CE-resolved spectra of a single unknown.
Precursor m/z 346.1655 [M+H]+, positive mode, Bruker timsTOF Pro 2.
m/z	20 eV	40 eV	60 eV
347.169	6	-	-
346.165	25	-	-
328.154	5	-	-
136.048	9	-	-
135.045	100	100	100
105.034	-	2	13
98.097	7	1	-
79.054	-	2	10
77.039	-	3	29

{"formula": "C19H23NO5", "smiles": "O=C(O)C1CC(C(=O)N(Cc2ccc3c(c2)OCO3)C2CCCC2)C1", "name": "(1s,3s)-3-{[(1,3-dioxaindan-5-yl)methyl](cyclopentyl)carbamoyl}cyclobutane-1-carboxylic acid"}
